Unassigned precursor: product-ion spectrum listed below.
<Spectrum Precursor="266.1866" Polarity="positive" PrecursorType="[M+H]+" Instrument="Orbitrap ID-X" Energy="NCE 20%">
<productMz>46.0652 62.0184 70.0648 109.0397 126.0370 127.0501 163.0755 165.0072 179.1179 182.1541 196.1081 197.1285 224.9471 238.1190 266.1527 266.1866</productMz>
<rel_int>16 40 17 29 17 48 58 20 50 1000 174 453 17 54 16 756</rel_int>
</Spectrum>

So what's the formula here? C14H23N3O2. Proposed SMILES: CCC(CC)n1nc(C(=O)N2CC(C)(O)C2)cc1C.
